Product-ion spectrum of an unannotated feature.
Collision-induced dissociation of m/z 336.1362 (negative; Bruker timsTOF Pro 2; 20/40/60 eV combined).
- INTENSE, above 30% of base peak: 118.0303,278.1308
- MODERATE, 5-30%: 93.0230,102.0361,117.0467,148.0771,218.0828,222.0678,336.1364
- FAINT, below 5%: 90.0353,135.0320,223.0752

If [M-H]- is correct, the neutral compound is 336.1362 + 1.0073 = 337.1435 Da.
Mass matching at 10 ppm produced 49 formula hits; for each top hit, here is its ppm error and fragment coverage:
C16H20FN3O4 -0.9 ppm, 98%
C17H24NO4P -2.4 ppm, 98%
C19H19N3O3 +2.5 ppm, 100%
C9H17F2N9O3 +3.7 ppm, 98%
C12H16FN9O2 +7.1 ppm, 98%
Taking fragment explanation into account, C19H19N3O3 ranks highest (+2.5 ppm; RDBE 12).
Major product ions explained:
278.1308 C17H16N3O-, loss of C2H2O2
218.0828 C12H12NO3-, loss of C7H6N2
118.0303 C7H4NO-, loss of C12H14N2O2
117.0467 C7H5N2-, loss of C12H13NO3
102.0361 C7H4N-, loss of C12H14N2O3
Fragments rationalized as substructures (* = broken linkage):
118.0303 *Oc1ccc(C#N)cc1
102.0361 *c1ccc(C#N)cc1
Everything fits 2-(4-cyanophenoxy)-N-{[2-(cyclopropylmethoxy)pyridin-4-yl]methyl}acetamide, C19H19N3O3, SMILES N#Cc1ccc(OCC(=O)NCc2ccnc(OCC3CC3)c2)cc1.
